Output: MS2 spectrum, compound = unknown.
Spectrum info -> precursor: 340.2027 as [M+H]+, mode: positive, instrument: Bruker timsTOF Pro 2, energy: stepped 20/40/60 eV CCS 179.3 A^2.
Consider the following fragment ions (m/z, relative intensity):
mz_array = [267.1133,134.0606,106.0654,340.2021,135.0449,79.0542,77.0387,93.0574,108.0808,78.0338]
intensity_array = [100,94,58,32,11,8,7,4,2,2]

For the [M+H]+ case the neutral comes to 340.2027 - 1.0073 = 339.1954 Da.
Even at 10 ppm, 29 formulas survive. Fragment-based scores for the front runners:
C14H31Cl2N5 -0.7 ppm, 68%
C20H25N3O2 +2.2 ppm, 100%
C15H26ClN7 +4.7 ppm, 96%
C13H22FN9O +6.7 ppm, 96%
Assigned: C20H25N3O2; ppm error +2.2; rings + double bonds 10.
Fragment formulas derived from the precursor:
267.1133 C16H15N2O2+, loss of C4H11N
134.0606 C8H8NO+, loss of C12H18N2O
106.0654 C7H8N+, loss of C13H18N2O2
93.0574 C6H7N+, loss of C14H19N2O2
77.0387 C6H5+, loss of C14H21N3O2; phenyl
Rough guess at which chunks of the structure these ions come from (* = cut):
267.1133 *C(=O)c1ccc(NC(=O)CCc2ccncc2)c(C)c1
134.0606 *C(=O)CCc1ccncc1
106.0654 *CCc1ccncc1
93.0574 *Cc1ccncc1
Everything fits CCC(C)NC(=O)c1ccc(NC(=O)CCc2ccncc2)c(C)c1, a C20H25N3O2 molecule.
